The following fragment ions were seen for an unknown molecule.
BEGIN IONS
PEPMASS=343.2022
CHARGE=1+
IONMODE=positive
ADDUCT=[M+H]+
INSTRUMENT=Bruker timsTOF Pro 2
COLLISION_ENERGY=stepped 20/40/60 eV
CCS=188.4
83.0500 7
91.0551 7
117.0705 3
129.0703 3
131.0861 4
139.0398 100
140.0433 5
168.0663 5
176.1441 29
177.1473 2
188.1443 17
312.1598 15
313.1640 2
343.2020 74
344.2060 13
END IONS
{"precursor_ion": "C20H27N2O3+", "fragments": "312.1598 C19H22NO3+; 188.1443 C13H18N+; 176.1441 C12H18N+; 168.0663 C8H10NO3+; 139.0398 C7H7O3+; 131.0861 C10H11+; 91.0551 C7H7+; 83.0500 C5H7O+", "neutral_losses": "CH5N (methylamine) to 312.1598", "diagnostic_ions": "91.0551 = benzyl/tropylium", "formula": "C20H26N2O3", "groups": "amide, alcohol, tertiary amine, benzene ring, piperidine, furan", "smiles": "Cc1cc(CO)oc1C(=O)NCC1CCCN(C)C1c1ccccc1", "name": "5-(hydroxymethyl)-3-methyl-N-{[(2S,3R)-1-methyl-2-phenylpiperidin-3-yl]methyl}furan-2-carboxamide"}
